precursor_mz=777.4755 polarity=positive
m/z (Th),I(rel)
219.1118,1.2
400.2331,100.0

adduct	[2M+Na]+
neutral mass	377.2427
formula	C19H31N5O3
groups	amide; urea; piperidine; pyrrolidine
smiles	N1(C(=O)C(C)NC(=O)N2CCCC2c2noc(C(C)C)n2)CCCCC1C
instrument	Bruker timsTOF Pro 2
collision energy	40 eV
ccs	273.1
